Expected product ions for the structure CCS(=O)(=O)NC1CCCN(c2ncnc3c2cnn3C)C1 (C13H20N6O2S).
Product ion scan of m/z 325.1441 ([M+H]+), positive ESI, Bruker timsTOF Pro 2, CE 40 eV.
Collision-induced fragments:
150.0770 7 C6H8N5+
162.0776 58 C7H8N5+
164.0926 5 C7H10N5+
174.0774 9 C8H8N5+
175.0846 8
176.0928 6 C8H10N5+
177.1012 9
188.0934 82 C9H10N5+
202.1089 7 C10H12N5+
203.1142 9
216.1246 100 C11H14N5+
325.1437 18 C13H21N6O2S+
